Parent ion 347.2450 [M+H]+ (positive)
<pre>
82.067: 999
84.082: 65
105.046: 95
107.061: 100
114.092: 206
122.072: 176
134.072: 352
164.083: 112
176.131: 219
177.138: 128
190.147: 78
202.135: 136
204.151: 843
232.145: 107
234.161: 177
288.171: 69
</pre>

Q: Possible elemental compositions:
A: C19H30N4O2 (+2.4 ppm), C19H38OS2 (+3.8 ppm), C16H34N4O2S (-7.3 ppm), C17H29F3N4 (+9.5 ppm); 16 CHNOPSFCl formulas within 10 ppm
Q: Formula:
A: C19H30N4O2
Q: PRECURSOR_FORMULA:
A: C19H31N4O2+
Q: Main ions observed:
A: 204.151 C12H18N3+, 134.072 C7H8N3+, 82.067 C5H8N+
Q: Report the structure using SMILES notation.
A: COC1CC(C(=O)NCc2ccnc(N3CCCCCC3)c2)N(C)C1
Q: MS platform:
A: Bruker timsTOF Pro 2
Q: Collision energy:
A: 60 eV
Q: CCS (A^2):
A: 186.2
